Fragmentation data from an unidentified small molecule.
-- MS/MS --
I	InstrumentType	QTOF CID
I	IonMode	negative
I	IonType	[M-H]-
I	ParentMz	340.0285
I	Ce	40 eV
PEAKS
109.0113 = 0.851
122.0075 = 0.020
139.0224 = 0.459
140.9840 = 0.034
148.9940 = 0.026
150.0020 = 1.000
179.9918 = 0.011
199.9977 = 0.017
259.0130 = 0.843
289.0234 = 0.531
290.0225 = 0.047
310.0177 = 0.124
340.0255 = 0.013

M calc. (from [M-H]-): 340.0285 + 1.0073 = 341.0358 Da
Candidate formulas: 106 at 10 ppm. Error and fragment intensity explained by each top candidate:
C11H10F3NO8 -0.2 ppm, 100%
C15H13F2NO2S2 +0.6 ppm, 100%
C14H9F2NO7 +3.1 ppm, 100%
C8H11F4NO9 -3.6 ppm, 100%
Same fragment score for C15H13F2NO2S2 and C11H10F3NO8; reported formula C15H13F2NO2S2 (error +0.6 ppm, RDBE 9).
Which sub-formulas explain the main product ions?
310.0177 C14H10F2NOS2-, loss of formaldehyde (CH2O)
289.0234 C14H11NO2S2-, loss of CHF2
259.0130 C13H9NOS2-, loss of C2H3F2O
150.0020 C7H4NOS-, loss of C8H8F2OS
139.0224 C7H7OS-, loss of C8H5F2NOS
109.0113 C6H5S-, loss of C9H7F2NO2S
Match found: C15H13F2NO2S2 / O=C(Nc1ccc(SC(F)F)cc1)c1cc2c(s1)CCOC2
